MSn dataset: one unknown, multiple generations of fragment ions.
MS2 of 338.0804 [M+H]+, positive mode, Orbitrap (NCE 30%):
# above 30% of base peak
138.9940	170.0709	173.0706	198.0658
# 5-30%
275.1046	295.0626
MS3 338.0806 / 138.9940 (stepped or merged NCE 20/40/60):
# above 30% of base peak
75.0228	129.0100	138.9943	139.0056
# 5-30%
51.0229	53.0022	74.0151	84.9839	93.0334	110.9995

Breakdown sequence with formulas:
C17H13ClN5O+, minus C10H9N5 gives C7H4ClO+
{"formula": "C17H12ClN5O", "name": "3-(3-chlorophenyl)-2-[1-(4-methylphenyl)-1H-tetraazol-5-yl]-3-oxopropanenitrile", "smiles": "Cc1ccc(-n2nnnc2C(C#N)C(=O)c2cccc(Cl)c2)cc1"}
